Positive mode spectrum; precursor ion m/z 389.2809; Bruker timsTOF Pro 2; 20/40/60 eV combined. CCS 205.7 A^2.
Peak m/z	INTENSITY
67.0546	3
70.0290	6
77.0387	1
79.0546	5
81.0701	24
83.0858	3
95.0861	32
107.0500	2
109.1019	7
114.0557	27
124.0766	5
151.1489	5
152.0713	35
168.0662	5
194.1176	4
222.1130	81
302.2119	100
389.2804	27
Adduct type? [M+H]+. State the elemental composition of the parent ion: C23H37N2O3+. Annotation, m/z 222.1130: C12H16NO3+. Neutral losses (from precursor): C4H9NO (morpholine) to 302.2119. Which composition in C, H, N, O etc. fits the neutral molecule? C23H36N2O3. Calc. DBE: 7. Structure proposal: C1COCCN1C(=O)C1CC=CCC1C(=O)NC1CCC2(CCCCC2)CC1.
